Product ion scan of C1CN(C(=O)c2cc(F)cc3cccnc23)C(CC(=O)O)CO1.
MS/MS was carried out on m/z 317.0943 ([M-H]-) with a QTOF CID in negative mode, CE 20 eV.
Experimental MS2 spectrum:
intense (>30%): 146.0411 [C9H5FN-], 160.0568, 273.1050 [C15H14FN2O2-], 317.0950 [C16H14FN2O4-]. faint (<5%): 190.0311, 215.0628 [C12H8FN2O-].
Collision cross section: 172.4
